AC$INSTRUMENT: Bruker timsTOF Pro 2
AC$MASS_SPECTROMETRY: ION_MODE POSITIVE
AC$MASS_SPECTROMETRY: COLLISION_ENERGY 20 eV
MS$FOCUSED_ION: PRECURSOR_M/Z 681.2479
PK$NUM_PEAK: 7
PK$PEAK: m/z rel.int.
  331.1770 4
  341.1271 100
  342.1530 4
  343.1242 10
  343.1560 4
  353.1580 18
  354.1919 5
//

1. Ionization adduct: [2M+H]+
2. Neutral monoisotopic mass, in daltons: 340.1190
3. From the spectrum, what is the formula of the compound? C16H21ClN2O4
4. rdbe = 7
